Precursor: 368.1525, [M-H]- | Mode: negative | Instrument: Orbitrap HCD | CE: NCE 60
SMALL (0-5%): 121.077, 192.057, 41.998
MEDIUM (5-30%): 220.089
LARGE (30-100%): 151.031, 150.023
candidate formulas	C11H21F6N5O2 (-0.5 ppm), C19H20FN5O2 (-0.9 ppm), C14H21ClFN9 (+1.4 ppm), C13H26Cl2FN7 (-3.5 ppm); 30 CHNOPSFCl formulas within 5 ppm
formula	C19H20FN5O2
smiles	O=C(c1n[nH]c2c1CCCC2)N1CCC(Nc2nc3c(F)cccc3o2)C1
